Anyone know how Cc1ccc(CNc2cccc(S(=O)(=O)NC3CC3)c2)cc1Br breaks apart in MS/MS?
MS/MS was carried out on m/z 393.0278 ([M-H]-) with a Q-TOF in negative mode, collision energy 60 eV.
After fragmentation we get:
strong (>30%): 78.921 108.045 91.043
medium (5-30%): 108.048 92.050 156.010
weak (<5%): 64.970 156.012
CCS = 191.2
